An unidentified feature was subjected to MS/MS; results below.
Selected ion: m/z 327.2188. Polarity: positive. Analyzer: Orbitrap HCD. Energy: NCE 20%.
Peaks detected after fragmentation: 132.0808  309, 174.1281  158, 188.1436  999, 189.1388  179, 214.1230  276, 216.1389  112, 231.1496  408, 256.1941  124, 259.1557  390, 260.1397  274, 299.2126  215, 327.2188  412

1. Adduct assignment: [M+H]+
2. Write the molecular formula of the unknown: C19H26N4O
3. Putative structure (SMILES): CCCCc1ccc(-n2nnc(C(=O)NC3CCCC3)c2C)cc1
4. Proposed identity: 1-(4-butylphenyl)-N-cyclopentyl-5-methyl-1H-1,2,3-triazole-4-carboxamide
